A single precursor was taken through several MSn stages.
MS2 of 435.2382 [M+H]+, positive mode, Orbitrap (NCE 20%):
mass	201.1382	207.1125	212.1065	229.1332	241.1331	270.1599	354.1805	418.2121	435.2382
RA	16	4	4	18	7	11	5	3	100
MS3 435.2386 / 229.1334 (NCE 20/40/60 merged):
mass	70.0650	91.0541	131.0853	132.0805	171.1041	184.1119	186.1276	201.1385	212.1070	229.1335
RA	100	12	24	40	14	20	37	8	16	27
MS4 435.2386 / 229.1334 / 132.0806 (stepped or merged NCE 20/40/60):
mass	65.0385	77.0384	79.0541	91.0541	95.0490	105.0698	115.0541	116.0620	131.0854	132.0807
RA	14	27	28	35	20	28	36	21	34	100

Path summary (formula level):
C25H31N4O3+, minus C11H14N2O2 gives C14H17N2O+, minus C5H7NO gives C9H10N+
Question: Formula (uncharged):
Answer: C25H30N4O3
Question: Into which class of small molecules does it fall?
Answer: Organic acids and derivatives / Carboxylic acids and derivatives
Question: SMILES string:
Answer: COc1cccc(CNC(=O)CN2CCC3(CC2)N=C(c2ccc(C)c(C)c2)C(=O)N3)c1
